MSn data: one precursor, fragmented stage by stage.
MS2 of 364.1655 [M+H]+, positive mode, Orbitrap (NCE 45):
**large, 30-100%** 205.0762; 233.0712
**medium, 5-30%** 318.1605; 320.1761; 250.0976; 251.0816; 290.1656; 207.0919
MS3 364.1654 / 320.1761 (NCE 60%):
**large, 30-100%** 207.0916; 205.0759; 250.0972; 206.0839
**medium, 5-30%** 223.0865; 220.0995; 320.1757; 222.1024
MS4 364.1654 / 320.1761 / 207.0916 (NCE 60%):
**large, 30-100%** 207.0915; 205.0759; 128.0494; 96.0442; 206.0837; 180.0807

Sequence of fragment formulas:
C21H22N3O3+, minus CO2 gives C20H22N3O+, minus C6H11NO gives C14H11N2+
Proposed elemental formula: C21H21N3O3
What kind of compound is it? Amino acids, peptides, and analogues
Can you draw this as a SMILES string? C(CC(C)C)(NC(=O)c1cc(-c2ccccn2)nc2ccccc12)C(=O)O
Known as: (S)-4-methyl-2-(2-(pyridin-2-yl)quinoline-4-carboxamido)pentanoic acid
